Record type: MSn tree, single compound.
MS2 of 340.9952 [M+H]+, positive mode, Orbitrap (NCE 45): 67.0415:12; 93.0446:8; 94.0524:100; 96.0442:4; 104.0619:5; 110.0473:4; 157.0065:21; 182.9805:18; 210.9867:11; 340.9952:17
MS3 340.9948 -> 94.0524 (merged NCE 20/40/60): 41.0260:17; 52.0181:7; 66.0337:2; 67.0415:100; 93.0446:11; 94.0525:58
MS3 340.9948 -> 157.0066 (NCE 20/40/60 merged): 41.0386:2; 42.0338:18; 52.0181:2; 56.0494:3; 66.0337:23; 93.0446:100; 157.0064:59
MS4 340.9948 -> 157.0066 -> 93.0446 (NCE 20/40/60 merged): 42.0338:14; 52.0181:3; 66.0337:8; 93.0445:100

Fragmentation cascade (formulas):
C13H14BrN2O2S+ -(C8H8BrO2S)-> C5H6N2+
C13H14BrN2O2S+ -(C8H9Br)-> C5H5N2O2S+ -(O2S)-> C5H5N2+
What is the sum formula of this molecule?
C13H13BrN2O2S
Connectivity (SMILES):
Cc1cc(S(=O)(=O)Nc2ccncc2)c(Br)cc1C
